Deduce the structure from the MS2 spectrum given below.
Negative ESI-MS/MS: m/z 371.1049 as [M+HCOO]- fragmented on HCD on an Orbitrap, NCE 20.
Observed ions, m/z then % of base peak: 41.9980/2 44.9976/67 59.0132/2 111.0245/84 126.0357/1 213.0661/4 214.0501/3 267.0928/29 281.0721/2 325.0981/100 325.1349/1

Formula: C18H15FN2O3
Smiles: c1cc(OCC(=O)NCc2ccnc(-c3ccco3)c2)ccc1F
